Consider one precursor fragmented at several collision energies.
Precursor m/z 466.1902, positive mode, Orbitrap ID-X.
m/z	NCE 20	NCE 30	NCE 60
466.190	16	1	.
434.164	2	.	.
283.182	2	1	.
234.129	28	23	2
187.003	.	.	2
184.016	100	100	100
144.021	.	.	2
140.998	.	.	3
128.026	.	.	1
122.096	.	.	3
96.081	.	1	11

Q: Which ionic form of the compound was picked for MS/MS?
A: [M+H]+
Q: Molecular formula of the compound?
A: C23H29ClFN3O4
Q: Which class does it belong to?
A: Benzene and substituted derivatives / Benzoic acids and derivatives
Q: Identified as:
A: cisapride
Q: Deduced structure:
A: COc1cc(N)c(Cl)cc1C(=O)NC1CCN(CCCOc2ccc(F)cc2)CC1OC
